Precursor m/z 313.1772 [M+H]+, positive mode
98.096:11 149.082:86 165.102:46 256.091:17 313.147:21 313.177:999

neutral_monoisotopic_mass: 312.1699
Which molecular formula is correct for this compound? C16H20N6O
Assign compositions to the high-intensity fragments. 165.102 C9H13N2O+; 149.082 C7H9N4+
2D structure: CC1CCN(C(=O)CC#N)CC1N(C)c1ncnc2[nH]ccc12
Name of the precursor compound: Tofacitinib
Instrument: Orbitrap ID-X
Collision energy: NCE 20
